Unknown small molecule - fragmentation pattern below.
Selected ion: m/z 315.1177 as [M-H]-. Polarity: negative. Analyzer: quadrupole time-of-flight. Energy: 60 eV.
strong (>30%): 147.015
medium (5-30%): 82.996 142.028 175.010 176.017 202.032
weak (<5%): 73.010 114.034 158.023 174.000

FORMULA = C17H20N2O2S
SMILES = CCC1CCCCN1C(=O)c1ccc(-c2cccs2)[nH]c1=O
NAME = 3-(2-ethylpiperidine-1-carbonyl)-6-(thiophen-2-yl)-1,2-dihydropyridin-2-one
